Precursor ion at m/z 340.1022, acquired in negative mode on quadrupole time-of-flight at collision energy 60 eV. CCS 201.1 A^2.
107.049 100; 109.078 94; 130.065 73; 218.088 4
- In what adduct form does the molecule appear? [M-H]-
- Chemical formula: C16H18ClF2N3O
- Main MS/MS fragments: 130.065 C9H8N-
- Functional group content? amide; benzene ring; pyrazole; aryl chloride
- Compound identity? N-[(1S)-1-(4-chlorophenyl)ethyl]-2-[1-(difluoromethyl)-3,5-dimethyl-1H-pyrazol-4-yl]acetamide
- Compound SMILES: Cc1nn(C(F)F)c(C)c1CC(=O)NC(C)c1ccc(Cl)cc1
